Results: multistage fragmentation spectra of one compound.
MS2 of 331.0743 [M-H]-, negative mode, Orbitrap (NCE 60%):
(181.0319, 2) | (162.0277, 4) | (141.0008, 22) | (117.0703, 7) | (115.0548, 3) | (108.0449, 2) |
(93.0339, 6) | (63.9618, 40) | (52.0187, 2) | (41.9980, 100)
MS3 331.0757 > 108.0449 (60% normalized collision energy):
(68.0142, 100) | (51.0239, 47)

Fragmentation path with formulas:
C16H15N2O4S- -(C10H9NO3S)-> C6H6NO-
Question: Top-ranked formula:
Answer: C16H16N2O4S
Question: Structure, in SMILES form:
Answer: O=C(NOCc1cccnc1)C1CCS(=O)(=O)c2ccccc21
